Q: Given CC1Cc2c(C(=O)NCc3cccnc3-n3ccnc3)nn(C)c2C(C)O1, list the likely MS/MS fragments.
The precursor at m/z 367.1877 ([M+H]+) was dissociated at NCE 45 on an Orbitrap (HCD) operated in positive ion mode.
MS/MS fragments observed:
> 30 %: [211.1078; 158.0712 [C9H8N3+]; 193.0972 [C10H13N2O2+]]
5–30 %: [149.0709 [C8H9N2O+]; 167.0815 [C8H11N2O2+]; 108.0443 [C6H6NO+]; 131.0603 [C8H7N2+]]
≤ 5 %: [349.1770 [C19H21N6O+]; 175.0867 [C10H11N2O+]; 305.1513 [C17H17N6+]; 147.0917 [C9H11N2+]]
